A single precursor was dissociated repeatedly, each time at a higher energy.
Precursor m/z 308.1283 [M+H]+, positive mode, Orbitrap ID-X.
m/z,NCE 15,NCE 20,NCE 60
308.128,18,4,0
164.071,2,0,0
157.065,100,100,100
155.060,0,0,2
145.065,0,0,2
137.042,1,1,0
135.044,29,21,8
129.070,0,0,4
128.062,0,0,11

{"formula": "C19H17NO3", "smiles": "COc1ccc(C(=O)NCc2ccc(-c3ccoc3)cc2)cc1"}
